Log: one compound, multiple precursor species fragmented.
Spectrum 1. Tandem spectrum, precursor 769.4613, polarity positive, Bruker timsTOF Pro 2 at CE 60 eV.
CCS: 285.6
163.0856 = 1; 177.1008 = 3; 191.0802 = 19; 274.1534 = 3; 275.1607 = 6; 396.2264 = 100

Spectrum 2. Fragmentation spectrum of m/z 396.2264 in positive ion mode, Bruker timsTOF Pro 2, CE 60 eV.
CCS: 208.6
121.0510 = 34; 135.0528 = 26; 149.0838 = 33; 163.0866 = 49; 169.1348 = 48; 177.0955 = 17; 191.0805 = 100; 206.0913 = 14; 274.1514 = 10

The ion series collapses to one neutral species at 373.2360 from 769.4613 as [2M+Na]+, 373.2372 from 396.2264 as [M+Na]+.
- Elemental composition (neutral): C21H31N3O3
- Fragmentation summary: from the [2M+Na]+ precursor, 396.2264 C21H31N3NaO3+, 191.0802 C8H12N2NaO2+, 177.1008 C8H14N2NaO+
- Which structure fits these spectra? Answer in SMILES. Cc1cccc(C)c1OC1CCN(C(=O)NC(C)CN2CCCC2=O)CC1
